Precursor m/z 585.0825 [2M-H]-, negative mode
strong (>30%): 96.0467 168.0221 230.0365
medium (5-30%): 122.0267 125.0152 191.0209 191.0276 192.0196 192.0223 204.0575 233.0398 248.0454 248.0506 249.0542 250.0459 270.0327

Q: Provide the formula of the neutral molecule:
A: C14H12ClNO4
Q: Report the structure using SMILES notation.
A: Cc1cc(Cl)ccc1C(=O)NCc1ccc(C(=O)O)o1
Q: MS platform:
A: Bruker timsTOF Pro 2
Q: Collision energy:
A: 60 eV
Q: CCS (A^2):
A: 232.0
